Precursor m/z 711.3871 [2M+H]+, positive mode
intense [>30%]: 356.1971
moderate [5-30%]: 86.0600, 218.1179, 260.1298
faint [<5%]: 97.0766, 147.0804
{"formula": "C20H25N3O3", "fragments": "356.1971 C20H26N3O3+, 260.1298 C15H18NO3+, 218.1179 C13H16NO2+, 86.0600 C4H8NO+", "smiles": "COc1ccc2c(c1)C(C(=O)N1CCOCC1c1c(C)n[nH]c1C)CC2", "name": "3-(3,5-dimethyl-1H-pyrazol-4-yl)-4-(6-methoxy-2,3-dihydro-1H-indene-1-carbonyl)morpholine", "instrument": "Bruker timsTOF Pro 2", "collision_energy": "40 eV", "ccs": "257.2"}
